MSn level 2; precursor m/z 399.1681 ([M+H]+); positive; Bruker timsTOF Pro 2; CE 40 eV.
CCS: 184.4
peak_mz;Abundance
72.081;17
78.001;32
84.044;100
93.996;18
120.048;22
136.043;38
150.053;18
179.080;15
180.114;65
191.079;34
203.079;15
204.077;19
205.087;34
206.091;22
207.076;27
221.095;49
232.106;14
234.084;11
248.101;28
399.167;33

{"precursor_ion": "C15H26F3N4O3S+", "formula": "C15H25F3N4O3S", "groups": "sulfonamide, morpholine, pyrazole, trifluoromethyl", "smiles": "Cc1nn(CC(F)(F)F)c(C)c1C1COCCN1S(=O)(=O)N(C)C(C)C"}
